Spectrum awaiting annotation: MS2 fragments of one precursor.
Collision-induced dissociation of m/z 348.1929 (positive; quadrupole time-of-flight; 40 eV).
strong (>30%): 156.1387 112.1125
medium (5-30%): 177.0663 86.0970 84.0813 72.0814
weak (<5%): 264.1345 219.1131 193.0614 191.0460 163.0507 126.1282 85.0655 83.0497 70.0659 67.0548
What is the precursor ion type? [M+H]+. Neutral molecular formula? C18H25N3O4. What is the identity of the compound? 3-methyl-N-(3-methyl-2-oxo-2,3-dihydro-1,3-benzoxazol-5-yl)-2-[(oxan-4-yl)amino]butanamide. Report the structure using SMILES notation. CC(C)C(NC1CCOCC1)C(=O)Nc1ccc2oc(=O)n(C)c2c1.
